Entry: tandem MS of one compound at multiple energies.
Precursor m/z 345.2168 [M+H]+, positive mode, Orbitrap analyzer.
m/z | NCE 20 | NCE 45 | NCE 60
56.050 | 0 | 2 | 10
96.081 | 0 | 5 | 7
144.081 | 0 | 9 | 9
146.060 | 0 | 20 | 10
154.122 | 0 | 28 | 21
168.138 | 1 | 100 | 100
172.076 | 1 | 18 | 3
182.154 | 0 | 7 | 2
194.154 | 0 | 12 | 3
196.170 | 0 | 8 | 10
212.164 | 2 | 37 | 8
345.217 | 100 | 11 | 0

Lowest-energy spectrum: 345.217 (C20H29N2O3+) on top. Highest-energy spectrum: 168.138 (C10H18NO+) on top.
Formula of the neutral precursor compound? C20H28N2O3. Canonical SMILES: OC(COc1ccc2cc[nH]c2c1)CN1CCC2(CCOCC2)CC1.
